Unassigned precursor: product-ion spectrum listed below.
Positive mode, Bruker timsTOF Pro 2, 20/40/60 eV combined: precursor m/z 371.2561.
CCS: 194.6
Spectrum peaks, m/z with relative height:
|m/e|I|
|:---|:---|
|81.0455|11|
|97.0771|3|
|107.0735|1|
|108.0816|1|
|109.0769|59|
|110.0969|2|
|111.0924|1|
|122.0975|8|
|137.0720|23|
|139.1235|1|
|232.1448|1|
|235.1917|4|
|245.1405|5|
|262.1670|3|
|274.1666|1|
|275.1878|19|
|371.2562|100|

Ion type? [M+H]+. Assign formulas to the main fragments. 275.1878 C15H23N4O+; 137.0720 C7H9N2O+; 109.0769 C6H9N2+. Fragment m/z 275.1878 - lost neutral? C5H8N2. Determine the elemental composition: C20H30N6O. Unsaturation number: 9. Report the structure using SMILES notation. c1c(CCC)n[nH]c1C(=O)N(Cc1nccn1CC)C1CC12CCNCC2. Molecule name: N-{6-azaspiro[2.5]octan-1-yl}-N-[(1-ethyl-1H-imidazol-2-yl)methyl]-3-propyl-1H-pyrazole-5-carboxamide.
